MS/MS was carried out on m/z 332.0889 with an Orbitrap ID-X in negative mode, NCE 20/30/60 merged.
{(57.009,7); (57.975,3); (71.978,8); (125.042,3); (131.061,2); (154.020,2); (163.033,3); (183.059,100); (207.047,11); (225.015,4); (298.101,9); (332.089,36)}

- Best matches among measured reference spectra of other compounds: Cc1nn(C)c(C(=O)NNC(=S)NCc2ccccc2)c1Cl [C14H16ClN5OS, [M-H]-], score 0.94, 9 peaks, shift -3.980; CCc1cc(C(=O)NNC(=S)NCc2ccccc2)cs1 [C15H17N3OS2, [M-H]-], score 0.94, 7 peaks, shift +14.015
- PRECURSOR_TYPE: [M-H]-
- What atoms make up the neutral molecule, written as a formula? C16H19N3OS2
- Any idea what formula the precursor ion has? C16H18N3OS2-
- In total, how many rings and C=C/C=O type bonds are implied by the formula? 9
- SMILES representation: C(=O)(NNC(=S)NCc1ccccc1)c1csc(C)c1CC
